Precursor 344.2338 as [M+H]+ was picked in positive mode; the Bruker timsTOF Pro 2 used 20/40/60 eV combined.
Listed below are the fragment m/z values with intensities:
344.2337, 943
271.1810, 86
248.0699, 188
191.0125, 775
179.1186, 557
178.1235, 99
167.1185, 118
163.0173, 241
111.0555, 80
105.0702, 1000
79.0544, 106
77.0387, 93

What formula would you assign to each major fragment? 179.1186 C10H15N2O+; 178.1235 C11H16NO+; 167.1185 C9H15N2O+; 105.0702 C8H9+; 79.0544 C6H7+. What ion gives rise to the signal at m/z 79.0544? C6H7+. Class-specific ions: 77.0387 = phenyl. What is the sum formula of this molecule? C20H29N3O2. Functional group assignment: alcohol, tertiary amine, benzene ring, imidazole. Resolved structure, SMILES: Cc1ccc(CN(CCO)CC2CCCOC2c2nccn2C)cc1.
